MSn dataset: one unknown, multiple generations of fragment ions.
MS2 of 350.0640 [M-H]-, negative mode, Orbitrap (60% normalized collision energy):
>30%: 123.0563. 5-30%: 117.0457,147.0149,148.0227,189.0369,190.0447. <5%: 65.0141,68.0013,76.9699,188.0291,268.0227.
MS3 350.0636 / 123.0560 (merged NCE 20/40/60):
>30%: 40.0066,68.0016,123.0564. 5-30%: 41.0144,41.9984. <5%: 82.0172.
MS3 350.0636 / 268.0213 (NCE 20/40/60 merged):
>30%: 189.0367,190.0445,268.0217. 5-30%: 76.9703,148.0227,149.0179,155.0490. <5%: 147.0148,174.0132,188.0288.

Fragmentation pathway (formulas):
C15H16N3O3S2-, minus C5H6O gives C10H10N3O2S2-
1. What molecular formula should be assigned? C15H17N3O3S2
2. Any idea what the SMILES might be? S(C)(=O)(=O)Nc1ccc(-c2csc(NC(=O)CCC=C)n2)cc1
